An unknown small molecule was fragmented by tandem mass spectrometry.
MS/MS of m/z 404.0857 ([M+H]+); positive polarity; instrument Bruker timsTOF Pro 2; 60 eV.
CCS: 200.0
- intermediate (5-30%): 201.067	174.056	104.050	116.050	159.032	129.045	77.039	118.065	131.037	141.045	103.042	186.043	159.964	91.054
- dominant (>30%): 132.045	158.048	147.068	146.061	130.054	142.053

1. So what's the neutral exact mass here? 403.0773
2. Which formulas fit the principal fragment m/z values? 201.067 C11H9N2O2+, 159.964 C3H2N3OS2+, 141.045 C9H5N2+, 91.054 C7H7+, 77.039 C6H5+
3. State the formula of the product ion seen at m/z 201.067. C11H9N2O2+
4. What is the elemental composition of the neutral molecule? C17H17N5O3S2
5. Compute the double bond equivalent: 12
6. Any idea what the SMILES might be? CCCSc1nnc(NC(=O)c2nn(-c3ccc(OC)cc3)ccc2=O)s1
